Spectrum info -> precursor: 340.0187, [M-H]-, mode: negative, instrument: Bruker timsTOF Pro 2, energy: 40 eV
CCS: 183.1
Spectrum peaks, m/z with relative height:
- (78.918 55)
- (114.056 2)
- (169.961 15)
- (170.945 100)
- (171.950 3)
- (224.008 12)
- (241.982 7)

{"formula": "C14H16BrNO4", "smiles": "CC(Oc1cccc(Br)c1)C(=O)N1CCC(C(=O)O)C1"}
